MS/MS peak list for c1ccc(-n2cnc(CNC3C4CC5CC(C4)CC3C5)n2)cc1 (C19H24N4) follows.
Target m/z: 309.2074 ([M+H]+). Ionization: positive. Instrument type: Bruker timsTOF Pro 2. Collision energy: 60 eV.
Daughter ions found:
Abundant [>30%]: 67.054 77.039 79.054 91.055 93.070 103.055 107.086 135.117
Collision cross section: 182.5
